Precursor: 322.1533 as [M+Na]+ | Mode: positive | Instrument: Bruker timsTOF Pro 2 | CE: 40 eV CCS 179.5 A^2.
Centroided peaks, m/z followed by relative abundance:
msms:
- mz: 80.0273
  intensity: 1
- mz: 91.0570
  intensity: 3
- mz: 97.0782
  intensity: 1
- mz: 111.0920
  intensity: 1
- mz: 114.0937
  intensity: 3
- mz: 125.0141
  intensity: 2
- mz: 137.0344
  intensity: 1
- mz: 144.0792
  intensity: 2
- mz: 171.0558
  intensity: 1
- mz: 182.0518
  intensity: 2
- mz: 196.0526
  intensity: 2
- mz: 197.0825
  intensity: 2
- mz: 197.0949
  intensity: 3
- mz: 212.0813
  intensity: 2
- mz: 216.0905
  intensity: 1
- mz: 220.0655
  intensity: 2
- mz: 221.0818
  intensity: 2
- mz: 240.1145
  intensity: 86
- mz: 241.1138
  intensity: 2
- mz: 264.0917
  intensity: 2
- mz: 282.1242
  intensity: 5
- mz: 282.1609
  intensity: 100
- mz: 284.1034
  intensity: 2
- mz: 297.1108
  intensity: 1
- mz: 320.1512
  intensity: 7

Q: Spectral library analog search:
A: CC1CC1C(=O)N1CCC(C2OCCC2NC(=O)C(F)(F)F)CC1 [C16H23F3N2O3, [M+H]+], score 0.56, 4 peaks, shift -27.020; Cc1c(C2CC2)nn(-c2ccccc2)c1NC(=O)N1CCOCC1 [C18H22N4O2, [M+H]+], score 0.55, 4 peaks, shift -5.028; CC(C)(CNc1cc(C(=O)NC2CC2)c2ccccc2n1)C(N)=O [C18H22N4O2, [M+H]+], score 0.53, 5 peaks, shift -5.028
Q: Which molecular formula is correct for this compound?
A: C17H21N3O2
Q: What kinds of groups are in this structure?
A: amide, phenol, benzene ring, pyrazole
Q: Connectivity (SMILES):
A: Cc1cc(C(=O)N2CCCc3cccc(O)c32)nn1C(C)C
